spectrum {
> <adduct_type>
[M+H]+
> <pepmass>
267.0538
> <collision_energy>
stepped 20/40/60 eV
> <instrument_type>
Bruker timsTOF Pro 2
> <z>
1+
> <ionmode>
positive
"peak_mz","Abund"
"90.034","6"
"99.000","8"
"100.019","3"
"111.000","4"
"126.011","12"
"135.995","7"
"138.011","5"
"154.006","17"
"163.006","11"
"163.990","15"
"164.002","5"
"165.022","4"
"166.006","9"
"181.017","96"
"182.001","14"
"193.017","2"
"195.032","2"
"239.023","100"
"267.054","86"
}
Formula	C12H11ClN2O3
Name	ethyl 2-(7-chloro-4-oxo-3,4-dihydroquinazolin-3-yl)acetate
Smiles	c1(=O)c2ccc(Cl)cc2ncn1CC(=O)OCC
